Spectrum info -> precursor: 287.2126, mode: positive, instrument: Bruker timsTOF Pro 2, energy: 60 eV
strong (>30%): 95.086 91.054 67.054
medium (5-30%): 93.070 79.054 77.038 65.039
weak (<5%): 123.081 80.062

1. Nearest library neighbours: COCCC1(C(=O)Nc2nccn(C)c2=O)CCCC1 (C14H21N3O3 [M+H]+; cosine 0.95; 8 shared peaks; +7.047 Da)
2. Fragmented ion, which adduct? [M+H]+
3. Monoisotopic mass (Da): 286.2045
4. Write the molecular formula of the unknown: C18H26N2O
5. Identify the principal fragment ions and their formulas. 95.086 C7H11+, 93.070 C7H9+, 91.054 C7H7+, 80.062 C6H8+, 79.054 C6H7+, 77.038 C6H5+, 67.054 C5H7+, 65.039 C5H5+
6. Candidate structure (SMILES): CN(C)Cc1ccc(CNC(=O)C23CCCCC2C3)cc1
7. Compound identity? N-({4-[(dimethylamino)methyl]phenyl}methyl)bicyclo[4.1.0]heptane-1-carboxamide
